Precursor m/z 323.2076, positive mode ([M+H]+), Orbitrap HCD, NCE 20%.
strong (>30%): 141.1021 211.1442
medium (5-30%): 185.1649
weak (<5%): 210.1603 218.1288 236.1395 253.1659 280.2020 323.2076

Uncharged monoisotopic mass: 322.2005. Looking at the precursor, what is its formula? C16H27N4O3+. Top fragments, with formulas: 211.1442 C11H19N2O2+; 185.1649 C10H21N2O+; 141.1021 C7H13N2O+. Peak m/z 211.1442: C11H19N2O2+. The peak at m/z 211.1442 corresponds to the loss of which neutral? C5H8N2O. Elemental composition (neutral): C16H26N4O3. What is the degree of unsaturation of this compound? 6. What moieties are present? amide, urea, piperidine. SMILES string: Cc1noc(C)c1NC(=O)N1CCCC(CNC(=O)C(C)C)C1. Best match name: N-(3,5-dimethyl-1,2-oxazol-4-yl)-3-[(2-methylpropanamido)methyl]piperidine-1-carboxamide.
